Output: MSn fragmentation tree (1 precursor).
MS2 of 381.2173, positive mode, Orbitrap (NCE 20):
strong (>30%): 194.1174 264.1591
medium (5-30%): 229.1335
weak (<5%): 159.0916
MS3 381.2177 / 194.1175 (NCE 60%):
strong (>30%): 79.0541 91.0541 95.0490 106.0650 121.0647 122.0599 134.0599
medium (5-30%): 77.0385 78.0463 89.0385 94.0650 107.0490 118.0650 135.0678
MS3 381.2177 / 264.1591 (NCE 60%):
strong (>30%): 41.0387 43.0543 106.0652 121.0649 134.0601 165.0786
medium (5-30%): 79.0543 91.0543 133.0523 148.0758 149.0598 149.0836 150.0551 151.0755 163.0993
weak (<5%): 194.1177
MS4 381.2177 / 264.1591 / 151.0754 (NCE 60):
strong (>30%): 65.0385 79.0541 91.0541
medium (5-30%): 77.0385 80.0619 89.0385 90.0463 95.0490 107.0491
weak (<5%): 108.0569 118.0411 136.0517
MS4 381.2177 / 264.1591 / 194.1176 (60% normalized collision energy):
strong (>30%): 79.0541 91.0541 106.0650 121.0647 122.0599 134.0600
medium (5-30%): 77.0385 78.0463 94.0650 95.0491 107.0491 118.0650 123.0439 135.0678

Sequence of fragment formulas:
C23H29N2O3+, minus C12H13NO gives C11H16NO2+
C23H29N2O3+, minus C8H7N gives C15H22NO3+, minus C6H11NO gives C9H11O2+
C23H29N2O3+, minus C8H7N gives C15H22NO3+, minus C4H6O gives C11H16NO2+
Q: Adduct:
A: [M+H]+
Q: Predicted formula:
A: C23H28N2O3
Q: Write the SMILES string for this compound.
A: [nH]1cc(C(CNC(=O)C(C)C)c2ccc(OCC)c(OC)c2)c2ccccc12
